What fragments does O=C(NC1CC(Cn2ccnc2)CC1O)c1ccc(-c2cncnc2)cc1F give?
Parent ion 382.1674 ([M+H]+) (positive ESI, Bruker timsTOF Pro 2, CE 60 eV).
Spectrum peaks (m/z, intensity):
large (over 30%): 146.0405 [C9H5FN+],201.0463 [C11H6FN2O+]. medium (5 to 30%): 126.0343,154.0405,173.0513 [C10H6FN2+]. small (up to 5%): 69.0457 [C3H5N2+],77.0394,79.0551.
Ion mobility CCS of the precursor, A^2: 201.3
